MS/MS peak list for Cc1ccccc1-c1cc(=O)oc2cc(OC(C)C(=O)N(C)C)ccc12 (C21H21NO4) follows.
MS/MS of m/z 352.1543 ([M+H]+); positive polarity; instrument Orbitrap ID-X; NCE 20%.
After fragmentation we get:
M/Z|Int.|Annotation
44.0496|2.9|C2H6N+
46.0652|38.4|C2H8N+
72.0807|58.2|C4H10N+
100.0757|69.3|C5H10NO+
101.0835|85.1|C5H11NO+
253.0863|86.7|C16H13O3+
279.1024|50.1|C18H15O3+
307.0968|4.0|C19H15O4+
352.1548|100.0|C21H22NO4+
